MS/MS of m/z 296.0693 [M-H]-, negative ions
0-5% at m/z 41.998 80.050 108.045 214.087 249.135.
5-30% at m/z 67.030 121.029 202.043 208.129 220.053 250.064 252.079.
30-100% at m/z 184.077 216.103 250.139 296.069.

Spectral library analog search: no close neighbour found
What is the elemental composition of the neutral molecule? C14H16ClNO4
Elemental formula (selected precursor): C14H15ClNO4-
Which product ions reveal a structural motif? 41.998 = cyanate
What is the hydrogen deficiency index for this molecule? 7
Substructures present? carboxylic acid, amide, methoxy, benzene ring, piperidine, aryl chloride
Give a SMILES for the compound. COC1CCN(C(=O)c2ccc(C(=O)O)cc2Cl)CC1
Instrument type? Orbitrap ID-X, MSn scans merged into one pseudo-MS2
Collision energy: merged NCE 20/30/40/60
